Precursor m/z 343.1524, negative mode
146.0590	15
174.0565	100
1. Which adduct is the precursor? [M-H]-
2. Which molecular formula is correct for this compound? C16H20N6O3
3. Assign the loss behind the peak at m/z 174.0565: C6H11N5O
4. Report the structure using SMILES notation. CN(C)C(=O)Cn1cnc(NC(=O)NC2c3ccccc3CC2O)n1
5. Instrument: Bruker timsTOF Pro 2
6. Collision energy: 20 eV
7. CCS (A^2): 192.3
